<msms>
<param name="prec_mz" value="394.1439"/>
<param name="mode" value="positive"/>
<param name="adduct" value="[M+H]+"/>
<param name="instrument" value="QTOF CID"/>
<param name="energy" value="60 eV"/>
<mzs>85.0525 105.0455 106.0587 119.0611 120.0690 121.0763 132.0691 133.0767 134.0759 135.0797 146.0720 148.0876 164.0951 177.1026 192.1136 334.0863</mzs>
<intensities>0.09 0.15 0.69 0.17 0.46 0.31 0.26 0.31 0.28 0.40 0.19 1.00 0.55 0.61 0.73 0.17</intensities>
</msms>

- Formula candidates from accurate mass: C24H21F2NS (+0.9 ppm), C18H23N3O5S (+2.0 ppm), C12H26Cl2FN5O4 (+5.2 ppm), C21H25F2NS2 (-7.7 ppm), C14H24F4NO5P (+9.7 ppm); 129 CHNOPSFCl formulas within 10 ppm
- What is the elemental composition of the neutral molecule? C18H23N3O5S
- Determine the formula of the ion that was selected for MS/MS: C18H24N3O5S+
- Molecular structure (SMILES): COc1ccc(S(=O)(=O)NCc2ccc(N3CCOCC3)nc2)cc1OC
